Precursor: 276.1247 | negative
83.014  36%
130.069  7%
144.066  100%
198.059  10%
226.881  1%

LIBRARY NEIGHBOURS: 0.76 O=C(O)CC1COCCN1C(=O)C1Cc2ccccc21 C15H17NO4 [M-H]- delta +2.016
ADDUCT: [M-H]-
NEUTRAL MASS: 277.1314
FORMULA: C15H19NO4
PRECURSOR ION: C15H18NO4-
SMILES: CC(C(=O)N1CCOCC1CC(=O)O)c1ccccc1
INSTRUMENT: Bruker timsTOF Pro 2
COLLISION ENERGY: 40 eV
